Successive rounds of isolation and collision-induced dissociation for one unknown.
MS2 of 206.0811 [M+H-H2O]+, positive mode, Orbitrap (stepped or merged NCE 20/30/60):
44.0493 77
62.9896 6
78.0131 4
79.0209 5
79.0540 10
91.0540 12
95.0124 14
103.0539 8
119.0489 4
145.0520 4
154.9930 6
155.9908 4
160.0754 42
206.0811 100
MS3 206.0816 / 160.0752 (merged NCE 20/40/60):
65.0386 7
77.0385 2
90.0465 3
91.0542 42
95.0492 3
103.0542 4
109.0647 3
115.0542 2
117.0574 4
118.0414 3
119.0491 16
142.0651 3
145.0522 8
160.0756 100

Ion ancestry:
C11H12NO3+, minus CH2O2 gives C10H10NO+
Question: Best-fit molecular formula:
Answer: C11H13NO4
Question: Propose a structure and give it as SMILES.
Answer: O=C(O)C1CCN(C(=O)c2ccco2)CC1
